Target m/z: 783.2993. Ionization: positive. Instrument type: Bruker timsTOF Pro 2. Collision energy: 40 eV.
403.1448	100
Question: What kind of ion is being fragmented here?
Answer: [2M+Na]+
Question: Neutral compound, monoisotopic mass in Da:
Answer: 380.1548
Question: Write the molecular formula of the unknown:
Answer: C19H22F2N2O4
